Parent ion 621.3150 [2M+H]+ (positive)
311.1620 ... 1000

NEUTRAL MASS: 310.1542
FORMULA: C16H18N6O
INSTRUMENT: Bruker timsTOF Pro 2
COLLISION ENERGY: 20 eV
